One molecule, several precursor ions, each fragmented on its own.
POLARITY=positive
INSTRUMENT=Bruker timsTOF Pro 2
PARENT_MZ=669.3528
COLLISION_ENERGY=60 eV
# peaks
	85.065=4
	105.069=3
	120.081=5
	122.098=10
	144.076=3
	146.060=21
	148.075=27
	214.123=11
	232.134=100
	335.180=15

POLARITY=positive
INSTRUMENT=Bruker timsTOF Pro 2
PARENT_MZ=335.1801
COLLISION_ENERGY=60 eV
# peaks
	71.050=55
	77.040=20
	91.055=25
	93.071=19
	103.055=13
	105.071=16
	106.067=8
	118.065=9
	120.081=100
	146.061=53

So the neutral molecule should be 334.1728 from 669.3528 as [2M+H]+; 334.1728 from 335.1801 as [M+H]+.
Molecular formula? C18H26N2O2S. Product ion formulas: from the [M+H]+ precursor, 146.061 C9H8NO+; 120.081 C8H10N+; 91.055 C7H7+; 77.040 C6H5+; 71.050 C4H7O+. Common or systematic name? N-{2-methyl-5-[(thiomorpholin-4-yl)methyl]phenyl}-2-(oxolan-2-yl)acetamide. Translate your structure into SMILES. Cc1ccc(CN2CCSCC2)cc1NC(=O)CC1CCCO1.
